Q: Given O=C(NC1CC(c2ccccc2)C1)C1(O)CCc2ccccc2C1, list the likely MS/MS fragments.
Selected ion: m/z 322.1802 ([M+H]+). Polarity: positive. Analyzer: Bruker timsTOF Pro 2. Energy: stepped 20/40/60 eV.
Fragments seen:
91.055 [45]
103.055 [2]
115.055 [5]
116.063 [11]
128.063 [2]
129.071 [9]
131.087 [100]
304.171 [5]
322.181 [10]
CCS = 181.1
